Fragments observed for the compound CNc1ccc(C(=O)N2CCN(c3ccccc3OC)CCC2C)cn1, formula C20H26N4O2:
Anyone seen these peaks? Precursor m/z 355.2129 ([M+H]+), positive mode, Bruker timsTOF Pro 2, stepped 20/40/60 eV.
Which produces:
355.2134,18 (C20H27N4O2+) | 221.1652,3 (C13H21N2O+) | 135.0557,100 (C7H7N2O+) | 107.0609,7 (C6H7N2+) | 80.0500,13 (C5H6N+)
